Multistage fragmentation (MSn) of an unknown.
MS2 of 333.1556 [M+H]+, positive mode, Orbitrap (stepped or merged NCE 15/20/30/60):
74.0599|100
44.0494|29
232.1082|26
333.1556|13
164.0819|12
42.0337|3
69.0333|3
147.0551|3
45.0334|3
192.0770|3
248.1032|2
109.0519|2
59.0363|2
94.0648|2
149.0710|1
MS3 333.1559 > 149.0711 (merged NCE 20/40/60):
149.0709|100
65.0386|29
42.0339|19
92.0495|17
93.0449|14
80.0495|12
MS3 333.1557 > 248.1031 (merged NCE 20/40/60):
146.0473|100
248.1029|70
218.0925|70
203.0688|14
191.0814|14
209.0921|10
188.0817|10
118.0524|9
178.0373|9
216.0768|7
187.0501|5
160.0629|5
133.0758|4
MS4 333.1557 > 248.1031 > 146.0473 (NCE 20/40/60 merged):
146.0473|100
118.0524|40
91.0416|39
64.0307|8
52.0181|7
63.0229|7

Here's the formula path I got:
C16H21N4O4+ -(C8H12N2O3)-> C8H9N2O+
C16H21N4O4+ -(C4H7NO)-> C12H14N3O3+ -(C4H8NO2)-> C8H6N2O+
{"formula": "C16H20N4O4", "smiles": "COCC(N)C(=O)Nc1ccc(OCc2noc(C3CC3)n2)cc1"}
